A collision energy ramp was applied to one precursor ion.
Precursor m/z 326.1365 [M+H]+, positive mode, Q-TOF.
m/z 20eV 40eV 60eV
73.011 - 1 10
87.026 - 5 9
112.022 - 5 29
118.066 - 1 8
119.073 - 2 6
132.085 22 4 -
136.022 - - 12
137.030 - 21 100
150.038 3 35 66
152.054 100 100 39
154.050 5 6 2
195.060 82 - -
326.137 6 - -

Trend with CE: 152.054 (C8H10NS+) dominant early, 137.030 (C7H7NS+) dominant late.
Q: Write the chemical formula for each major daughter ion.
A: 195.060 C9H11N2OS+, 152.054 C8H10NS+, 150.038 C8H8NS+, 137.030 C7H7NS+, 136.022 C7H6NS+, 132.085 C6H14NS+, 112.022 C5H6NS+, 73.011 C3H5S+
Q: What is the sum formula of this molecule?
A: C15H23N3OS2
Q: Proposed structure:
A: Cc1cnc(C(NC(=O)N2CCSC(C)C2C)C2CC2)s1
Q: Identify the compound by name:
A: N-[cyclopropyl(5-methyl-1,3-thiazol-2-yl)methyl]-2,3-dimethylthiomorpholine-4-carboxamide
